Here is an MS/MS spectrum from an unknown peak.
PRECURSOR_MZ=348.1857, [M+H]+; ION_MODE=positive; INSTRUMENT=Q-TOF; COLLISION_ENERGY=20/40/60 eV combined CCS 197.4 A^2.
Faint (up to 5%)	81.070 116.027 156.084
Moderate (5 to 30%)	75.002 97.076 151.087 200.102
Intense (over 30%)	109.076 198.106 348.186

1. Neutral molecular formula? C17H25N5OS
2. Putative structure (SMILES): Cc1c(CCC(=O)Nc2nnc(CC3CCCCC3)s2)cnn1C
